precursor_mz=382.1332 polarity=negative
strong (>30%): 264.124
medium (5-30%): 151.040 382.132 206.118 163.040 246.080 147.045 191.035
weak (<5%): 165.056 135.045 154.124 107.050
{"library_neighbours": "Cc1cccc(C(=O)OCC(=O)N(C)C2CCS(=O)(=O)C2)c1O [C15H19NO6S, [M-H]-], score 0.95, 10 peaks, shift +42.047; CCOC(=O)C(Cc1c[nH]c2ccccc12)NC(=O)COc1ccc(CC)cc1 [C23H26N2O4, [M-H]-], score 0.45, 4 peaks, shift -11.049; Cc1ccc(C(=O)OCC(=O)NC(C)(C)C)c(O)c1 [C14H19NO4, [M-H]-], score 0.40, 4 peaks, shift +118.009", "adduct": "[M-H]-", "formula": "C18H25NO6S", "precursor_ion": "C18H24NO6S-", "fragments": "264.124 C14H18NO4-; 246.080 C10H16NO4S-; 206.118 C12H16NO2-; 163.040 C9H7O3-; 151.040 C8H7O3-", "smiles": "Cc1ccc(O)c(C(=O)OCC(=O)N(CC(C)C)C2CCS(=O)(=O)C2)c1", "instrument": "Bruker timsTOF Pro 2", "collision_energy": "20 eV", "ccs": "189.1"}
